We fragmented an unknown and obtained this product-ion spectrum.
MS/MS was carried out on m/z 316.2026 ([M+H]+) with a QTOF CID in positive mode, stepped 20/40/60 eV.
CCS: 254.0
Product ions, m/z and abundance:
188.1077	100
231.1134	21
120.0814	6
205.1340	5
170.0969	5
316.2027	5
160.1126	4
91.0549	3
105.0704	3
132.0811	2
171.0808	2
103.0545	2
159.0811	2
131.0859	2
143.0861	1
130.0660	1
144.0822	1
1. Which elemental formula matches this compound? C18H25N3O2
2. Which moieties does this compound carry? lactam, urea, benzene ring
3. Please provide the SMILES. CC1(C)CCN1C(=O)NC(CN1CCCC1=O)c1ccccc1
